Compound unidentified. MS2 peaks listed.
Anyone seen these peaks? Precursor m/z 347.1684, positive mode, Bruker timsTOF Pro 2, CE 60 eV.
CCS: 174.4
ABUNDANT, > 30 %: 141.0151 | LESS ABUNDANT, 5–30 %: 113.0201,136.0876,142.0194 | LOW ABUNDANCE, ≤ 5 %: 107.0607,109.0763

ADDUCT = [M+H]+
FORMULA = C18H20F2N4O
SMILES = C1CN(c2nc(C)cnc2C)CCCN1C(=O)c1ccc(F)cc1F
